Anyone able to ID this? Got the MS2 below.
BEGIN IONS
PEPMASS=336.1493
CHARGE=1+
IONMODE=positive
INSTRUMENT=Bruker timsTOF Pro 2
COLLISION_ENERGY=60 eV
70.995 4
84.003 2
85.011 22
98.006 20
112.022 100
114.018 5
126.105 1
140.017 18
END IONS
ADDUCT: [M+H]+
FORMULA: C15H21N5O2S
SMILES: CC(C)c1n[nH]c(C2CN(C(=O)CCc3cscn3)CCO2)n1
